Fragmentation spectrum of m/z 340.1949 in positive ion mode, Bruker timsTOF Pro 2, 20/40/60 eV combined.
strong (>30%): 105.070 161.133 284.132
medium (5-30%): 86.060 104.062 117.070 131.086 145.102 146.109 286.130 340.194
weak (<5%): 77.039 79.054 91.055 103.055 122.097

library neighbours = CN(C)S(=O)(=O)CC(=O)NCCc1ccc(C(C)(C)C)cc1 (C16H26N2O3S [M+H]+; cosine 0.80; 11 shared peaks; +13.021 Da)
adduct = [M+H]+
candidate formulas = C18H27ClFN3 (-0.4 ppm), C16H23F2N5O (+1.6 ppm), C18H29NO3S (+2.4 ppm), C10H25N7O6 (+2.9 ppm); 27 CHNOPSFCl formulas within 10 ppm
formula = C18H29NO3S
fragments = 284.132 C14H22NO3S+, 161.133 C12H17+, 105.070 C8H9+
diagnostic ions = 77.039 = phenyl
rdbe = 5
groups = amide, sulfone, benzene ring
smiles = CCCS(=O)(=O)C(C)C(=O)NCCc1ccc(C(C)(C)C)cc1
name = N-[2-(4-tert-butylphenyl)ethyl]-2-(propane-1-sulfonyl)propanamide
